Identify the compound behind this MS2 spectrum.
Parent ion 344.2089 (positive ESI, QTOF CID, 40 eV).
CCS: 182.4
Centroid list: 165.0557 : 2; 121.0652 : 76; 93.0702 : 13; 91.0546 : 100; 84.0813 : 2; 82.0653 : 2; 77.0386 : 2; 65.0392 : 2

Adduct [M+H]+ -> M = 344.2089 - 1.0073 = 343.2016 Da
Of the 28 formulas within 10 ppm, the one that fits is C18H25N5O2 (+2.3 ppm, RDBE 9).
Product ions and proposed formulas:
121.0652 C8H9O+, loss of C10H17N5O
93.0702 C7H9+, loss of C11H17N5O2
91.0546 C7H7+, loss of C11H19N5O2; benzyl/tropylium
Structural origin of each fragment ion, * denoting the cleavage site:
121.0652 *Cc1ccccc1OC
93.0702 *Cc1ccccc1*
91.0546 *Cc1ccccc1*
This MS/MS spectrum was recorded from COc1ccccc1CN(C)C(=O)c1nnn(C2CCNCC2)c1C, which has the formula C18H25N5O2.
